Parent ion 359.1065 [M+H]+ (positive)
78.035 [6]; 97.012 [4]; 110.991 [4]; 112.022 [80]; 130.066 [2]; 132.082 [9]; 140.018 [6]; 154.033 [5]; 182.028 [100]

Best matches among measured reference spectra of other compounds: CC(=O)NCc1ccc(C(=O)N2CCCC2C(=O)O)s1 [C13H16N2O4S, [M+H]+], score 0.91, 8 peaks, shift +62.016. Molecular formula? C18H18N2O4S. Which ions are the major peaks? 182.028 C8H8NO2S+, 132.082 C9H10N+, 112.022 C5H6NS+. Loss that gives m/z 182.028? C10H11NO2. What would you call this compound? 2-[5-(acetamidomethyl)thiophene-2-carbonyl]-1,2,3,4-tetrahydroisoquinoline-3-carboxylic acid. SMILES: CC(=O)NCc1ccc(C(=O)N2Cc3ccccc3CC2C(=O)O)s1. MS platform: Bruker timsTOF Pro 2. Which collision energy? 40 eV. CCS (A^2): 183.3.
